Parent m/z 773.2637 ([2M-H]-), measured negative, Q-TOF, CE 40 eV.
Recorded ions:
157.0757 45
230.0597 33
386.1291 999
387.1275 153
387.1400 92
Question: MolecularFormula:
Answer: C18H21N5O3S
Question: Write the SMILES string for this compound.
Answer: n1(C)cc(C2OCCC2NS(=O)(=O)c2cnn(Cc3ccccc3)c2)cn1
